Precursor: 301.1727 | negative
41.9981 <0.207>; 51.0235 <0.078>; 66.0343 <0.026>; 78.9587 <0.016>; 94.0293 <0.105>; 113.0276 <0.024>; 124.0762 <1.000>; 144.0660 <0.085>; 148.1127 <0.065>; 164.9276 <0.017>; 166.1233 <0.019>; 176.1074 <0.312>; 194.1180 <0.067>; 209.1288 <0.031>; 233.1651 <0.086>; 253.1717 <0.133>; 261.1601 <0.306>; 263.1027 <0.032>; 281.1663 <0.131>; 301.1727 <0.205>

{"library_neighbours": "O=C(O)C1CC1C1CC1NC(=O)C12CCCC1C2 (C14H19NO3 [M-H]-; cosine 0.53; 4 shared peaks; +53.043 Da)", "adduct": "[M-H]-", "candidate_formulas": "C10H25ClF2N6 (+0.8 ppm), C18H23FN2O (+1.8 ppm), C15H24F2N2O2 (-2.0 ppm), C8H21F3N8O (+3.1 ppm); 9 CHNOPSFCl formulas within 5 ppm", "formula": "C15H24F2N2O2", "smiles": "CC(C)NC(=O)C1CCCC(NC(=O)C2C(C)C2(F)F)C1", "instrument": "Orbitrap ID-X", "collision_energy": "stepped or merged NCE 20/30/60"}
